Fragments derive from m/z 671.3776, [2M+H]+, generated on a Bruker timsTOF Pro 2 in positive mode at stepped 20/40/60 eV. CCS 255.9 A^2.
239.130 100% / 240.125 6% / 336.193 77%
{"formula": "C18H21N7", "smiles": "c12nc(-c3cccnc3)nc(NCCn3cnnc3CC)c1CCC2"}
